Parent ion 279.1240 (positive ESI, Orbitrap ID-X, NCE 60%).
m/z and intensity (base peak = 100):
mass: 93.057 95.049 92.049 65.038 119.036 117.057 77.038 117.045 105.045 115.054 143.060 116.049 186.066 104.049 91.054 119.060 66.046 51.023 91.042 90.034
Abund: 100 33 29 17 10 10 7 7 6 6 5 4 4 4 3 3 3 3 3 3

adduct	[M+H]+
neutral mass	278.1168
precursor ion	C16H15N4O+
fragments	143.060 C9H7N2+; 119.036 C7H5NO+; 117.057 C8H7N+; 117.045 C7H5N2+; 105.045 C6H5N2+; 93.057 C6H7N+; 92.049 C6H6N+; 77.038 C6H5+
diagnostic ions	77.038 = phenyl
formula	C16H14N4O
rdbe	12
class	Organic acids and derivatives > Carboxylic acids and derivatives > Amino acids, peptides, and analogues
groups	lactam; benzene ring
smiles	CC1=NN(c2ccccc2)C(=O)C1N=Nc1ccccc1
